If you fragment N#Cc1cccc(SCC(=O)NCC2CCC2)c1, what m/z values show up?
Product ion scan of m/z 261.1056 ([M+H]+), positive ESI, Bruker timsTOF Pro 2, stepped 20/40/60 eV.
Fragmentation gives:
strong (>30%): 86.097 [C5H12N+] 148.022 [C8H6NS+]
medium (5-30%): 69.070 [C5H9+] 104.050 [C7H6N+] 121.011 [C7H5S+] 193.043 [C9H9N2OS+] 261.106 [C14H17N2OS+]
